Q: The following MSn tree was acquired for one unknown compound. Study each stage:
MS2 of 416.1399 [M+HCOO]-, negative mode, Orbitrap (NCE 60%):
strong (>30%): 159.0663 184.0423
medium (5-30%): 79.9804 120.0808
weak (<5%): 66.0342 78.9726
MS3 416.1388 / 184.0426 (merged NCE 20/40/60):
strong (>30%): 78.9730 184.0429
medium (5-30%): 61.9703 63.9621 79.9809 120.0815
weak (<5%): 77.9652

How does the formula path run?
C19H22N5O4S-, minus C13H14NO3 gives C6H8N4OS-
1. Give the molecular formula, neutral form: C18H21N5O2S
2. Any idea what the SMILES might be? Cc1ccc(C)c(S(=O)(=O)NCCNc2ccc(-n3cccc3)nn2)c1
